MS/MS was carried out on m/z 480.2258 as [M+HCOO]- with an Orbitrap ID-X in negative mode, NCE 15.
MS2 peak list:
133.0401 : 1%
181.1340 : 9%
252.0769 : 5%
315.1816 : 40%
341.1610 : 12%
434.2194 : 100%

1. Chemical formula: C24H29N5O3
2. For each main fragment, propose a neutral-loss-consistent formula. 434.2194 C24H28N5O3-, 341.1610 C18H21N4O3-, 315.1816 C17H23N4O2-
3. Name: N3-(CYCLOPROPYLMETHYL)-N1-{4-[(PHENYLCARBAMOYL)AMINO]PHENYL}PIPERIDINE-1,3-DICARBOXAMIDE
4. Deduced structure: O=C(Nc1ccccc1)Nc1ccc(NC(=O)N2CCCC(C(=O)NCC3CC3)C2)cc1
